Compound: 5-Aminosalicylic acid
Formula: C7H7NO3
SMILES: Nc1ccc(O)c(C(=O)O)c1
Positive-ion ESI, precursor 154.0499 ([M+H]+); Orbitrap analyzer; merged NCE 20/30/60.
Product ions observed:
s >30%: 80.049, 108.044, 136.039, 154.050
m 5-30%: 53.038
